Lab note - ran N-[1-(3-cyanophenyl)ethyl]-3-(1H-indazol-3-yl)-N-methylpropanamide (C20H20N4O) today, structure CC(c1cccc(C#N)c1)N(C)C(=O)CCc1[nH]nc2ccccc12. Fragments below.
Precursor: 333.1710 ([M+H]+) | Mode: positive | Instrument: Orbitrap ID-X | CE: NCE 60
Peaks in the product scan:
| m/z | rel. int. | ion |
|---|---|---|
| 173.0711 | 6 | C10H9N2O+ |
| 145.0758 | 26 | C9H9N2+ |
| 131.0601 | 100 | C8H7N2+ |
| 130.0649 | 9 | C9H8N+ |
| 119.0601 | 3 | C7H7N2+ |
| 104.0492 | 2 | C7H6N+ |
| 103.0539 | 6 | C8H7+ |
| 92.0491 | 3 | C6H6N+ |
